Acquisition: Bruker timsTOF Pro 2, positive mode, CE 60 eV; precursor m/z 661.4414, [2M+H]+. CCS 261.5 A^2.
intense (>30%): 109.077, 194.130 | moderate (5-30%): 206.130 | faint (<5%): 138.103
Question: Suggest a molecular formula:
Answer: C17H26N6O
Question: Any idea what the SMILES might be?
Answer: Cc1n[nH]c(C)c1CNCC1CCC(=O)N(C)C1c1cnn(C)c1
